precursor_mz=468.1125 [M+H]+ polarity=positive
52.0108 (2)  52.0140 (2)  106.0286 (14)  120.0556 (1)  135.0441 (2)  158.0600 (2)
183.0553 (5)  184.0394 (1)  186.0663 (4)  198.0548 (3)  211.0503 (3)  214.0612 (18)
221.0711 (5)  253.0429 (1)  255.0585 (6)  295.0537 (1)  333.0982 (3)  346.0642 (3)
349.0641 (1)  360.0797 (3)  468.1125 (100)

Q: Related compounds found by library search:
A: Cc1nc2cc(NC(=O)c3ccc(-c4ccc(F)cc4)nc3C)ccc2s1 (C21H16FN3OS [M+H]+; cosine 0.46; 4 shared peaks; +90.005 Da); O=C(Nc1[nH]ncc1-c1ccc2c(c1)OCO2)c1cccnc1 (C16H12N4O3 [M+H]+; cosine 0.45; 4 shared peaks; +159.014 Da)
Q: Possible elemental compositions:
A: C25H17N5O3S (0.0 ppm), C16H19FN9O3PS (-0.2 ppm), C23H11F2N9O (-0.5 ppm), C16H22N9O2PS2 (-5.0 ppm); 169 CHNOPSFCl formulas within 5 ppm
Q: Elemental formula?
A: C25H17N5O3S
Q: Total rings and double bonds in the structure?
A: 20
Q: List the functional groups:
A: amide; benzene ring; pyridine; furan; pyrimidine
Q: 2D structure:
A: O=C(NN=Cc1ccc(Sc2nc3ccccc3c(=O)n2-c2ccccc2)o1)c1ccncc1
Q: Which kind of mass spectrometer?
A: Orbitrap ID-X
Q: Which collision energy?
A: NCE 20%
